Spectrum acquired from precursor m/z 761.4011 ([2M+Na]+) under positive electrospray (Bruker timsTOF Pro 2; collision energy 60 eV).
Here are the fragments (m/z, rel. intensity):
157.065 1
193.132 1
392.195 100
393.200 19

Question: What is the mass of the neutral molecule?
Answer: 369.2052
Question: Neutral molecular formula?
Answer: C21H27N3O3
Question: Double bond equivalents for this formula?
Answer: 10
Question: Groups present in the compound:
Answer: tertiary amine, urea, benzene ring, morpholine, pyrrolidine, furan
Question: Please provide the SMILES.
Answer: C1(N2CCOCC2)CN(C(=O)NC(c2ccccc2)c2ccco2)CC1C
